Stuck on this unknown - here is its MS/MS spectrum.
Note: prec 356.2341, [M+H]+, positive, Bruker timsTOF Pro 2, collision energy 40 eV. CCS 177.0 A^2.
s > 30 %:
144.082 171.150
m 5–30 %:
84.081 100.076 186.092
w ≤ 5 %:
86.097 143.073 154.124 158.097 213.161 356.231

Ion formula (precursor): C21H30N3O2+
Assignment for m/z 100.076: C5H10NO+
What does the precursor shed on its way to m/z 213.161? C10H9N
Fingerprint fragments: 100.076 = methylene-morpholinium
Molecular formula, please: C21H29N3O2
Which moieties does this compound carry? amide, tertiary amine, benzene ring, indole, morpholine, pyrrolidine
Inferred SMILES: Cc1ccc2[nH]cc(CCC(=O)N3CCC(CN4CCOCC4)C3)c2c1
So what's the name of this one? 3-(5-methyl-1H-indol-3-yl)-1-{3-[(morpholin-4-yl)methyl]pyrrolidin-1-yl}propan-1-one
